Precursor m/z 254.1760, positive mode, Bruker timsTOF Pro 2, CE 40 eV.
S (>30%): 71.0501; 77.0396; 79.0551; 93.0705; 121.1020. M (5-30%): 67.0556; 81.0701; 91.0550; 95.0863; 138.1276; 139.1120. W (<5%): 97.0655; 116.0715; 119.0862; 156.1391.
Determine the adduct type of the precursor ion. [M+H]+. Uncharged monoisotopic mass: 253.1678. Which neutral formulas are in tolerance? C14H23NO3 (+3.7 ppm), C12H25F2NS (+4.5 ppm), C8H24N5O2P (+7.7 ppm); 8 CHNOPSFCl formulas within 10 ppm. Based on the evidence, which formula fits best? C14H23NO3. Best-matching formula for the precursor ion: C14H24NO3+. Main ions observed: 93.0705 C7H9+, 79.0551 C6H7+, 71.0501 C4H7O+. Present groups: amide. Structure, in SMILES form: O=C(NCC1CC2CCCCC2O1)C1CCCO1. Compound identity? rac-N-{[(3aR,7aS)-octahydro-1-benzofuran-2-yl]methyl}oxolane-2-carboxamide.
